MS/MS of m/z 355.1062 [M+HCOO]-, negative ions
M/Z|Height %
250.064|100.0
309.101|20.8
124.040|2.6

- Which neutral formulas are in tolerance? C15H19ClN2O3 (-1.4 ppm), C9H14N10OS (+2.3 ppm), C8H16ClFN8O2 (+3.6 ppm), C12H18F3N2O2P (+7.1 ppm); 44 CHNOPSFCl formulas within 10 ppm
- Which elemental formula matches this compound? C15H19ClN2O3
- Suggested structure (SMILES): C1CCN(C(=O)c2cccc(Cl)c2C)CC1(O)CC(N)=O
- Name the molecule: 2-[1-(3-chloro-2-methylbenzoyl)-3-hydroxypiperidin-3-yl]acetamide
- MS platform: Bruker timsTOF Pro 2
- Which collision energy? stepped 20/40/60 eV
- CCS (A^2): 178.3
